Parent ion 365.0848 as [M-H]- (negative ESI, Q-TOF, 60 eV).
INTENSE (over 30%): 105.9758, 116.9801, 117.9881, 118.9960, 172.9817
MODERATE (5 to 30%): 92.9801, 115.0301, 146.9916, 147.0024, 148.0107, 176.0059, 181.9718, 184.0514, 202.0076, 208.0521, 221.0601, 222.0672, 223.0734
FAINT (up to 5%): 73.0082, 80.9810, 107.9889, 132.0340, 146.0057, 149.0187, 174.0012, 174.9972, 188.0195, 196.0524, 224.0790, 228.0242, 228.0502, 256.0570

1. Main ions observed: 202.0076 C9H4N3OS-, 172.9817 C8HN2OS-, 148.0107 C7H4N2S-
2. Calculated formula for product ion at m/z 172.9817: C8HN2OS-
3. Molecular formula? C16H19ClN4O2S
4. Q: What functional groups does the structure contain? amide; piperidine; thiophene; pyrazole; aryl chloride
5. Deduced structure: CN(C)C(=O)C1CCN(C(=O)c2c[nH]nc2-c2ccc(Cl)s2)CC1
